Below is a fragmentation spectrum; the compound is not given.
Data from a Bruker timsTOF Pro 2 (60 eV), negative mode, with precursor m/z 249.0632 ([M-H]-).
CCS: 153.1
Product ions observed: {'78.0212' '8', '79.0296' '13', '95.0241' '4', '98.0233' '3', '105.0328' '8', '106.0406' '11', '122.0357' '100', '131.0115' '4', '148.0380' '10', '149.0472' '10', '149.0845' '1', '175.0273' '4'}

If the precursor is [M-H]-, then M = 249.0632 + 1.0073 = 250.0705 Da.
Searched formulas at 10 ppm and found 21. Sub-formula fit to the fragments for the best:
C10H10N4O4 +1.1 ppm, 100%
C8H12F2N4OS +2.0 ppm, 100%
C8H15N2O5P -5.5 ppm, 100%
C8H7FN8O -8.8 ppm, 97%
C10H10F4N2O -9.8 ppm, 97%
Equal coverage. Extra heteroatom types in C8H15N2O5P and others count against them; C10H10N4O4 stands (+1.1 ppm, RDBE 8).
Key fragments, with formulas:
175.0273 C7H3N4O2-, loss of C3H6O2 (methyl acetate or propionic acid)
149.0472 C6H5N4O-, loss of C4H4O3
106.0406 C5H4N3-, loss of C5H5NO4
Fragment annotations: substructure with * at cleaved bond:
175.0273 *C(=O)Nc1ccc2[nH]c(=O)[nH]c2n1
149.0472 *Nc1ccc2[nH]c(=O)[nH]c2n1
On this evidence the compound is 3-({2-oxo-1H,2H,3H-imidazo[4,5-b]pyridin-5-yl}carbamoyl)propanoic acid (C10H10N4O4), SMILES O=C(O)CCC(=O)Nc1ccc2[nH]c(=O)[nH]c2n1.
